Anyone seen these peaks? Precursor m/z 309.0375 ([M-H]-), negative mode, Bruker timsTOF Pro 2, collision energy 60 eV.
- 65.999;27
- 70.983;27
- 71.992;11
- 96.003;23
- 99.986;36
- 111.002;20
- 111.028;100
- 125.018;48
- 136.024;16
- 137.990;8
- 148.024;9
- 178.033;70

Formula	C13H14N2O3S2
Fragments	125.018 C5H5N2S-; 111.028 C6H7S-; 99.986 C3H2NOS-
Rdbe	8
Smiles	Cc1cc(C(=O)NCc2nc(C(=O)O)c(C)s2)sc1C
